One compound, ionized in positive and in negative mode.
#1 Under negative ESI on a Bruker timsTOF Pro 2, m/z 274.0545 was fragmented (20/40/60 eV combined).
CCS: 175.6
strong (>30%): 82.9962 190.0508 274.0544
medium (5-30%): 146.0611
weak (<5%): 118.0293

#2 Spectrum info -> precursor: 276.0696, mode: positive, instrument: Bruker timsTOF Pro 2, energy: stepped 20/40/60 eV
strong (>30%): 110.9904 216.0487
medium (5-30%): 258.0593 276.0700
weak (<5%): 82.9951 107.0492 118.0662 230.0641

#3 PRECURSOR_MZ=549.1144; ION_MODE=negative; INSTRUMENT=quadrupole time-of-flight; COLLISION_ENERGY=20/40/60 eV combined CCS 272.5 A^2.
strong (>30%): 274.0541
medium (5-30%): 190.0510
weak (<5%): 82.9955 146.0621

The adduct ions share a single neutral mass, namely 275.0618 from 274.0545 as [M-H]-, 275.0623 from 276.0696 as [M+H]+, 275.0608 from 549.1144 as [2M-H]-.
1. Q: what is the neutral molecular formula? C14H13NO3S
2. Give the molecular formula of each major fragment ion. from the [2M-H]- precursor, 274.0541 C14H12NO3S-, 190.0510 C10H8NO3-, 82.9955 C4H3S-
3. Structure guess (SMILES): O=C(O)CCc1ccc(NC(=O)c2cccs2)cc1
